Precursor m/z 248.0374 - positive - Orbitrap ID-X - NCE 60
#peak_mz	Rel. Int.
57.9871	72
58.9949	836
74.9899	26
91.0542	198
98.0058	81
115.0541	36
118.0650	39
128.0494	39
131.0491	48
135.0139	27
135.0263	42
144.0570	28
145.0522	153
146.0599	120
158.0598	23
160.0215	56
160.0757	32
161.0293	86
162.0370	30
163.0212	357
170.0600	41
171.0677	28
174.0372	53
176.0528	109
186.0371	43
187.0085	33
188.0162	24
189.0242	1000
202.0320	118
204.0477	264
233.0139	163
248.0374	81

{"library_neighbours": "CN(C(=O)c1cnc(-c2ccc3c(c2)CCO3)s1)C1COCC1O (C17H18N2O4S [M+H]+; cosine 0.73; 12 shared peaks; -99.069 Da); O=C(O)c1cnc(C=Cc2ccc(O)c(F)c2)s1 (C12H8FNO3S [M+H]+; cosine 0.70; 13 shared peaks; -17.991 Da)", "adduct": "[M+H]+", "candidate_formulas": "C10H11F2NS2 (+0.1 ppm), C12H9NO3S (-0.8 ppm), C9H7F2NO5 (+3.6 ppm); 14 CHNOPSFCl formulas within 5 ppm", "formula": "C12H9NO3S", "smiles": "O1CCc2cc(-c3ncc(C(=O)O)s3)ccc21"}
